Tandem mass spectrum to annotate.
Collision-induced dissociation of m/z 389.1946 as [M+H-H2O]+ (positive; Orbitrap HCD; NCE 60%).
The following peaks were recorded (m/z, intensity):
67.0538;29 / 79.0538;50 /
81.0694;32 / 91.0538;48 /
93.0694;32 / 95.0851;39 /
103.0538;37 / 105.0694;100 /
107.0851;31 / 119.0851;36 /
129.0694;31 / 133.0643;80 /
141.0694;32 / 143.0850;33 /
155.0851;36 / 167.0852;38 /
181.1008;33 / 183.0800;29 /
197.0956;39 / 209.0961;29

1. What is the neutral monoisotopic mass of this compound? 406.1992
2. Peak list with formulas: 133.0643 C9H9O+, 105.0694 C8H9+, 79.0538 C6H7+
3. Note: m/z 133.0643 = C9H9O+
4. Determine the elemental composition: C22H30O7
5. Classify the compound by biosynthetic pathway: Terpenoids / Diterpenoids / Kaurane and Phyllocladane diterpenoids
6. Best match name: Lasiokaurin
7. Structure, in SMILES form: C=C1C(=O)C23C(O)C1CCC2C12COC3(O)C(O)C1C(C)(C)CCC2OC(C)=O
8. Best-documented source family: Lamiaceae
